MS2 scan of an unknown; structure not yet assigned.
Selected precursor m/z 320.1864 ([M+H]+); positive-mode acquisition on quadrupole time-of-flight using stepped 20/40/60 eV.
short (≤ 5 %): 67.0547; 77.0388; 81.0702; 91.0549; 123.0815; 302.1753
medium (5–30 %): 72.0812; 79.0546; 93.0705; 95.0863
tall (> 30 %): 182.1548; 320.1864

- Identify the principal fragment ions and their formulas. 182.1548 C11H20NO+; 93.0705 C7H9+; 72.0812 C4H10N+
- Precursor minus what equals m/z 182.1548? C7H6O3
- Structurally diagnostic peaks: 77.0388 = phenyl
- Best-fit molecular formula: C18H25NO4
- Suggested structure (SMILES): C1COCCC12CCCN(CCOc1ccccc1C(=O)O)C2
